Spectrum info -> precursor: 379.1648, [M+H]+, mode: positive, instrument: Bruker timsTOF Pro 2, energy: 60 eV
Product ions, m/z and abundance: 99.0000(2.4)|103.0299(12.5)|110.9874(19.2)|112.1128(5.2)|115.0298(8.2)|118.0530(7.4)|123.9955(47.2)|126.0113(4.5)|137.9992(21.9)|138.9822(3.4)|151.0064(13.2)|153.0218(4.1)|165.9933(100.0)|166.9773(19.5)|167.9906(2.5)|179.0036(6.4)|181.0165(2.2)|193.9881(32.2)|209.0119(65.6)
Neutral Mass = 378.1571
Candidate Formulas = C12H20F2N8O4 (-0.1 ppm), C17H23ClN6O2 (+1.1 ppm), C15H28ClN4O3P (-3.3 ppm), C25H24ClF (+6.5 ppm), C16H30ClF3O2S (-8.4 ppm); 97 CHNOPSFCl formulas within 10 ppm
Formula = C17H23ClN6O2
Fragments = 112.1128 C7H14N+
Smiles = N(C)(CC1CCCN(C)C1)C(=O)c1cc(Cl)c(-n2cnnn2)cc1OC
Name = 5-chloro-2-methoxy-N-methyl-N-[(1-methylpiperidin-3-yl)methyl]-4-(1H-1,2,3,4-tetrazol-1-yl)benzamide
